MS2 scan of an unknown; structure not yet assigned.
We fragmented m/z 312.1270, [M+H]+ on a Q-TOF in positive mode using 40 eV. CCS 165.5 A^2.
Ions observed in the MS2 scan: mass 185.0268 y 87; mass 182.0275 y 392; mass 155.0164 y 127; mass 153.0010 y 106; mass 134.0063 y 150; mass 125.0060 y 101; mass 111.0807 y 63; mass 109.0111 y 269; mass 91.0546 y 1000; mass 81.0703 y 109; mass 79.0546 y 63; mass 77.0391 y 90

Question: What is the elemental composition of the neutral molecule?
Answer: C15H21NO4S
Question: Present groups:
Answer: methoxy, sulfonamide, benzene ring
Question: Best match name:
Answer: 2-[2-(methoxymethyl)benzenesulfonyl]-7-oxa-2-azaspiro[3.5]nonane
Question: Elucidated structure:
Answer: O(C)Cc1ccccc1S(=O)(=O)N1CC2(CCOCC2)C1
